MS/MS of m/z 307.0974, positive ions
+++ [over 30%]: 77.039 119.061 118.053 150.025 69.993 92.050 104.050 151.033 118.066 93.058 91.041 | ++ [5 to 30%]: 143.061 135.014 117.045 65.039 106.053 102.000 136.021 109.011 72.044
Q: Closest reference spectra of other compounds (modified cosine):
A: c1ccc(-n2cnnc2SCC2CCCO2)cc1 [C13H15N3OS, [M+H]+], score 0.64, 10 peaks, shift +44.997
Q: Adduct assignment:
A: [M+H]+
Q: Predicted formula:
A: C12H14N6O2S
Q: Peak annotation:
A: 102.000 C3H4NOS+, 77.039 C6H5+, 69.993 C2NO2+
Q: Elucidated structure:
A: CNC(=O)NC(=O)C(C)Sc1nnnn1-c1ccccc1
Q: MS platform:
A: Bruker timsTOF Pro 2
Q: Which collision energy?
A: 60 eV
Q: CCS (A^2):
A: 168.3
